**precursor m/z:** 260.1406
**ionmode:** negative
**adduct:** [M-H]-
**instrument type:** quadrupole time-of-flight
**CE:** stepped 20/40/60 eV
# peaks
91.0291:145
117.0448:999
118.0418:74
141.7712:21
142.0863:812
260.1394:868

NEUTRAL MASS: 261.1477
CANDIDATE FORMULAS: C14H19N3O2 (+0.6 ppm), C11H20FN3O3 (-3.8 ppm), C13H24ClNO2 (-6.4 ppm); 9 CHNOPSFCl formulas within 10 ppm
FORMULA: C14H19N3O2
RDBE: 7
SMILES: CC(C)CC(CO)NC(=O)c1cnc2ccccn12
